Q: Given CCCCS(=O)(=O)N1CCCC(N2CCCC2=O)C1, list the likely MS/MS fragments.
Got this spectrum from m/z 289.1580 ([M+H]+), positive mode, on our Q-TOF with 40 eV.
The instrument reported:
68.050 15 C4H6N+
82.065 20 C5H8N+
83.073 38 C5H9N+
84.081 100 C5H10N+
86.060 11 C4H8NO+
98.060 10 C5H8NO+
150.059 11 C5H12NO2S+
169.134 9 C9H17N2O+
CCS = 164.0
